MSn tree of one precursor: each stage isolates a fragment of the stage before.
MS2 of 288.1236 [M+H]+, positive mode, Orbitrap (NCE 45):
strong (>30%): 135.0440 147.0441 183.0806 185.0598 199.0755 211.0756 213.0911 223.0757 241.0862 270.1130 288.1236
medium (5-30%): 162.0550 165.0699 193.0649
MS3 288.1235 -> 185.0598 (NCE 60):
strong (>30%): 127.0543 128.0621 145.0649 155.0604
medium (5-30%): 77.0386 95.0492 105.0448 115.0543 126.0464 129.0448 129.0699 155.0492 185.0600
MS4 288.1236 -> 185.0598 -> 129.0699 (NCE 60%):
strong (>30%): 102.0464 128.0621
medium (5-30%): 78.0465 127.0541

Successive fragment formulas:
C16H18NO4+ -(C4H9NO2)-> C12H9O2+ -(C2O2)-> C10H9+
{"formula": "C16H17NO4", "name": "Hippagine", "smiles": "C1Oc2cc3c(cc2O1)C1CN(C3)C2CC(O)C(O)C=C12", "reported_from": "Pancratium maritimum, Pancratium canariense, Pancratium sickenbergeri, Hippeastrum vittatum"}
